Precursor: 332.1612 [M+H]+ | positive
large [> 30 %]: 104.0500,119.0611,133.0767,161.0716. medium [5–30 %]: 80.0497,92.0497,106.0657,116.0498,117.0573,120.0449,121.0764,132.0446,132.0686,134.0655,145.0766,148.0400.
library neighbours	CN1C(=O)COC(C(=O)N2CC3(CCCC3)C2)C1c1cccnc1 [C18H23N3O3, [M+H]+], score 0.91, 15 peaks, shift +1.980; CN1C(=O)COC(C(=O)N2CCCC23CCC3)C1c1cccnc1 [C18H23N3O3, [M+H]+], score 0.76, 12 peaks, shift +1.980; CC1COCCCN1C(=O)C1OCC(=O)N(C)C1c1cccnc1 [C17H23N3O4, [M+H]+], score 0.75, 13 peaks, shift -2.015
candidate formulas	C12H24F3N3O2S (-0.6 ppm), C17H21N3O4 (+2.2 ppm), C15H23F2N3OS (+2.8 ppm), C15H20F3N3O2 (+9.5 ppm), C22H21NO2 (-10.0 ppm); 44 CHNOPSFCl formulas within 10 ppm
formula	C17H21N3O4
fragments	161.0716 C9H9N2O+, 133.0767 C8H9N2+, 119.0611 C7H7N2+, 104.0500 C7H6N+, 80.0497 C5H6N+
smiles	C1OCC12CCN(C(=O)C1OCC(=O)N(C)C1c1cccnc1)C2
name	rac-(5R,6S)-4-methyl-6-{2-oxa-6-azaspiro[3.4]octane-6-carbonyl}-5-(pyridin-3-yl)morpholin-3-one
instrument	Bruker timsTOF Pro 2
collision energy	60 eV
ccs	186.7
